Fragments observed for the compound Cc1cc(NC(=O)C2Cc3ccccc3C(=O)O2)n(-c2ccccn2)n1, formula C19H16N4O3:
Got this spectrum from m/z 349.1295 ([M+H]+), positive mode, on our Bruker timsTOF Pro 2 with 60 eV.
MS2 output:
77.0393|5;78.0347|13;91.0549|100;94.0533|6;103.0551|13;105.0379|6;119.0501|55;128.0501|7
131.0549|12;133.0290|10;175.0986|7;201.0780|7
